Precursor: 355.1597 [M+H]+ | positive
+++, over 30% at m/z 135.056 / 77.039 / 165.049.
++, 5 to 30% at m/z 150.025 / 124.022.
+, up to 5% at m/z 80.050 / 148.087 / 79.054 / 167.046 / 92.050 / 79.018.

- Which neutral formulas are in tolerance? C19H22N4OS (+2.8 ppm), C15H27FO6S (+3.3 ppm), C11H26N6O3S2 (+4.6 ppm); 67 CHNOPSFCl formulas within 10 ppm
- Proposed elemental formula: C19H22N4OS
- The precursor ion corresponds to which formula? C19H23N4OS+
- Major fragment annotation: 165.049 C8H9N2S+; 135.056 C7H7N2O+; 77.039 C6H5+
- Elucidated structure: CN(C(=O)c1cc(C2CC2)n(C(C)(C)C)n1)c1nc2ccccc2s1
- So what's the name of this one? N-(1,3-benzothiazol-2-yl)-1-tert-butyl-5-cyclopropyl-N-methyl-1H-pyrazole-3-carboxamide
- Instrument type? Bruker timsTOF Pro 2
- Which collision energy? 60 eV
- CCS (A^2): 187.6
